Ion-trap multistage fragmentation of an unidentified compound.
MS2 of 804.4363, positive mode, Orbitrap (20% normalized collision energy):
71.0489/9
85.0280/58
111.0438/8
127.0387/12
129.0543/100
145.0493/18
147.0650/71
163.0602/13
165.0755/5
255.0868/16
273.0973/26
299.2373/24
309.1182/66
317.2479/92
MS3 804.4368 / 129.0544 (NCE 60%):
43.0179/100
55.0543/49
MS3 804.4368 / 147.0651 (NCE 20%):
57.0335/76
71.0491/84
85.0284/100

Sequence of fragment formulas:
C39H66NO16+, minus C33H57NO13 gives C6H9O3+
C39H66NO16+, minus C33H55NO12 gives C6H11O4+
How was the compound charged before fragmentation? [M+NH4]+
Which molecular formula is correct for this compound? C39H62O16
Connectivity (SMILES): CC(=O)C1=CCC2C3CCC4CC(OC5OC(CO)C(OC6OC(C)C(O)C(O)C6O)C(O)C5OC5OC(CO)C(O)C(O)C5O)CCC4(C)C3CCC12C
